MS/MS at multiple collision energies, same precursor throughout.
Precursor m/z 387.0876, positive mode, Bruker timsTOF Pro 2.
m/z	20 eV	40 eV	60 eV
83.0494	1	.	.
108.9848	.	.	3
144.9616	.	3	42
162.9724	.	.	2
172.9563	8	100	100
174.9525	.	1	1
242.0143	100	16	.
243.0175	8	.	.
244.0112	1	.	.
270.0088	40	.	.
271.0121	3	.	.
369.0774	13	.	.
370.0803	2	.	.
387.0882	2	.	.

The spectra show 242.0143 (C11H10Cl2NO+) as the strongest signal at low energy, with 172.9563 (C7H3Cl2O+) taking its place at high energy.
adduct: [M+H]+
fragments: 369.0774 C17H19Cl2N2O3+; 270.0088 C12H10Cl2NO2+; 242.0143 C11H10Cl2NO+; 172.9563 C7H3Cl2O+; 144.9616 C6H3Cl2+
formula: C17H20Cl2N2O4
smiles: CCC(CNC(=O)C1CCCN1C(=O)c1cc(Cl)cc(Cl)c1)C(=O)O
